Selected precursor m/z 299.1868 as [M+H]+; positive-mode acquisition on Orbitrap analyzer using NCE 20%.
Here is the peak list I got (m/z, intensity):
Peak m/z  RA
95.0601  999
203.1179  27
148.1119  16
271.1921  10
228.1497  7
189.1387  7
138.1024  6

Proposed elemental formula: C17H22N4O. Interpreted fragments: 95.0601 C5H7N2+. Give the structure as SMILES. c1ccc(CC2C(=O)NCCCN2Cc2cnn(C)c2)cc1.
